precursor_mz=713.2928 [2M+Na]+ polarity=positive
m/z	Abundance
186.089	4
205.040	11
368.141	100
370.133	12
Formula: C18H23N3O2S. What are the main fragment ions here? 205.040 C8H10N2NaOS+, 186.089 C10H13NNaO+. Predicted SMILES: CCc1cnc(CCNC(=O)N2CCc3c(cccc3OC)C2)s1. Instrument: Bruker timsTOF Pro 2. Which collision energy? 60 eV. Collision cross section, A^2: 264.4.
